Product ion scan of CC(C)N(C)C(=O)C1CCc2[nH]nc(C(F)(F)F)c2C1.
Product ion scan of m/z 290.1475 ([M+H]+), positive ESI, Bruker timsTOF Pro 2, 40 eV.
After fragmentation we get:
m, 5-30% at m/z 171.073 [C8H9F2N2+], 180.094, 132.081, 208.088 [C10H11FN3O+], 189.064 [C8H8F3N2+], 143.042.
s, 30-100% at m/z 169.058, 160.088.
